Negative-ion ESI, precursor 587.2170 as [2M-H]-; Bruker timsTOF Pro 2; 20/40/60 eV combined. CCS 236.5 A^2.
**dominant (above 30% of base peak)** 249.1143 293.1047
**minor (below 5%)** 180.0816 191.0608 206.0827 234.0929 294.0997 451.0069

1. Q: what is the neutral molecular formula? C16H14N4O2
2. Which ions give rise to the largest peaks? 293.1047 C16H13N4O2-; 249.1143 C15H13N4-
3. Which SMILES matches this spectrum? Cc1c(C=Cc2cnnn2C)nc2ccccc2c1C(=O)O
